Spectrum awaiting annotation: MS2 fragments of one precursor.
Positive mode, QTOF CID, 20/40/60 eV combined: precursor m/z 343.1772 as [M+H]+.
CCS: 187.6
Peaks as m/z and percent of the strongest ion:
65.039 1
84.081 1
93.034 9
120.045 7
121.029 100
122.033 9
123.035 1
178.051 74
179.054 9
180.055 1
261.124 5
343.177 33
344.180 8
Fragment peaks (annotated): 178.051 C9H8NO3+, 121.029 C7H5O2+, 93.034 C6H5O+
The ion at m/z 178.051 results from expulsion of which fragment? C9H15N3
Based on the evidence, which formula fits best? C18H22N4O3
Index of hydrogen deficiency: 10
2D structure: Cc1cnn(C2CCCN(C(=O)c3ccc(OCC(N)=O)cc3)C2)c1
